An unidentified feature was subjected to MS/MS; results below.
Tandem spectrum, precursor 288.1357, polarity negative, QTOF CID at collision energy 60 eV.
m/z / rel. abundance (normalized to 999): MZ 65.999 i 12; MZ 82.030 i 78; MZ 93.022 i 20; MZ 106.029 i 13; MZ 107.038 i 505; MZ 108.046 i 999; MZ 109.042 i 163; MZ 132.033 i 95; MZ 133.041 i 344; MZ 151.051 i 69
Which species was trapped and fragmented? [M-H]-. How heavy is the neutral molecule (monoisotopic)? 289.1426. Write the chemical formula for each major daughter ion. 151.051 C7H7N2O2-; 133.041 C7H5N2O-; 132.033 C7H4N2O-; 109.042 C5H5N2O-; 108.046 C6H6NO-; 107.038 C6H5NO-; 82.030 C4H4NO-. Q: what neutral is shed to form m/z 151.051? C8H11NO. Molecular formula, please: C15H19N3O3. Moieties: amide, phenol, pyridine. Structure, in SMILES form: CCC(NC(=O)c1cncc(C)c1O)c1c(C)noc1C. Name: N-[1-(3,5-dimethyl-1,2-oxazol-4-yl)propyl]-4-hydroxy-5-methylpyridine-3-carboxamide.
